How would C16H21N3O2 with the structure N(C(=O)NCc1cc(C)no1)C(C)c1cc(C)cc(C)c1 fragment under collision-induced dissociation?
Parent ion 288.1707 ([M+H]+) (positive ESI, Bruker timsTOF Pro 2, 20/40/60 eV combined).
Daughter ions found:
m/e,Abund,annotation
91.055,10,C7H7+
105.071,18,C8H9+
115.055,8,C9H7+
117.071,9,C9H9+
118.078,6,C9H10+
131.086,10,C10H11+
133.102,100,C10H13+
156.078,14,C6H10N3O2+
